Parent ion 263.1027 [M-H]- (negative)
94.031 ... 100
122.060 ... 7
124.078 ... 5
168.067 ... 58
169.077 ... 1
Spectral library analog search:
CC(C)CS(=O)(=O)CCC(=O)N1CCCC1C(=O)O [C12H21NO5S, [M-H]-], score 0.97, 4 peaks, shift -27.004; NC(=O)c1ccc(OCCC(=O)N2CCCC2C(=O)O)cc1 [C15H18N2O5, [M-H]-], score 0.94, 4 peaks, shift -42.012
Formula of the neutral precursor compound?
C13H16N2O4
Predicted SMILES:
O=C(O)C1CCCN1C(=O)CCn1ccccc1=O
Instrument:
Bruker timsTOF Pro 2
Energy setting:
stepped 20/40/60 eV
CCS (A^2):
159.7
